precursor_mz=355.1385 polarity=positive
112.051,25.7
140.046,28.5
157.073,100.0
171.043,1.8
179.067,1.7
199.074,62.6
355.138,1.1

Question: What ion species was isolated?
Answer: [M+H]+
Question: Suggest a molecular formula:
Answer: C16H17F3N4O2
Question: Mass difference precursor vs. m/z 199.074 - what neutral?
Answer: C5H8N4O2
Question: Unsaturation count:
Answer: 9
Question: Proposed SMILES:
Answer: Cn1cnn(CC(=O)NC2(c3cccc(C(F)(F)F)c3)CCC2)c1=O
Question: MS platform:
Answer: Bruker timsTOF Pro 2
Question: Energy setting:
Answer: 20 eV
Question: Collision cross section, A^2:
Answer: 178.4
